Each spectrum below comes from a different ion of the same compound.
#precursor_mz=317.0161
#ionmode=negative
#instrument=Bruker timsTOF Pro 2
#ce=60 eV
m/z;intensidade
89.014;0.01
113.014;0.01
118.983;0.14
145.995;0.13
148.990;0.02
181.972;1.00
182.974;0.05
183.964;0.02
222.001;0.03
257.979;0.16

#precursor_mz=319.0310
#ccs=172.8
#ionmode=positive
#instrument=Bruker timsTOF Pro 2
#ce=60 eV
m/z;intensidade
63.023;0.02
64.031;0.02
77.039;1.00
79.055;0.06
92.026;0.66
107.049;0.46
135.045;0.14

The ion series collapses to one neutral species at 318.0234 from 317.0161 as [M-H]-; 318.0237 from 319.0310 as [M+H]+.
1. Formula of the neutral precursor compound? C15H11ClN2O2S
2. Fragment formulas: from the [M+H]+ precursor, 135.045 C8H7O2+, 107.049 C7H7O+, 79.055 C6H7+, 77.039 C6H5+
3. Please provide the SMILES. COc1cccc(C(=O)Nc2nc3ccc(Cl)cc3s2)c1
4. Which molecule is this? N-(6-chloro-1,3-benzothiazol-2-yl)-3-methoxybenzamide
